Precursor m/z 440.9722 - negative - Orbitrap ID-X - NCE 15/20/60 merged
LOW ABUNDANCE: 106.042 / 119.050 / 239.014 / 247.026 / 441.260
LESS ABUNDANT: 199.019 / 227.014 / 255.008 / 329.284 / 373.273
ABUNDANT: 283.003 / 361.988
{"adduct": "[M-H]-", "neutral_mass": "441.9793", "candidate_formulas": "C17H12Cl2N2O6S (+0.4 ppm), C12H9ClF2N4O8S (-0.7 ppm), C20H5ClF2N2O6 (-2.1 ppm), C10H14ClF2N2O9PS (-4.4 ppm), C23H7ClN2O4S (-4.6 ppm); 169 CHNOPSFCl formulas within 5 ppm", "formula": "C17H12Cl2N2O6S", "smiles": "CS(=O)(=O)Oc1ccc2c(NC(N)=O)c(C(=O)c3ccc(Cl)cc3Cl)oc2c1", "name": "Lirimilast"}
